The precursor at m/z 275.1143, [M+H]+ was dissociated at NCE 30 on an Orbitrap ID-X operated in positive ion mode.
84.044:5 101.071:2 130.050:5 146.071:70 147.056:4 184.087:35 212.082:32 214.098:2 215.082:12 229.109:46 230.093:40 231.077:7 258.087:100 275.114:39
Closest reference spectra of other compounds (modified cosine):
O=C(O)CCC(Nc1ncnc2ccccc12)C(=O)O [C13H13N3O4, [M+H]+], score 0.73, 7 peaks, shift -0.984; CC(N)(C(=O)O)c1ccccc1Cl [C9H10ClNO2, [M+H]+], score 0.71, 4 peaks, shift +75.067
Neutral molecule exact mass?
274.1066
Formula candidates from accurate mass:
C12H22Cl2F2 (+1.3 ppm), C13H14N4O3 (+1.6 ppm), C8H15ClN8O (+4.7 ppm); 14 CHNOPSFCl formulas within 5 ppm
Elemental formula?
C13H14N4O3
Give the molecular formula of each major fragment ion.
258.087 C13H12N3O3+; 229.109 C12H13N4O+; 146.071 C8H8N3+
Suggested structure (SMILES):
C(CC(Nc1ncnc2ccccc12)C(=O)O)C(N)=O
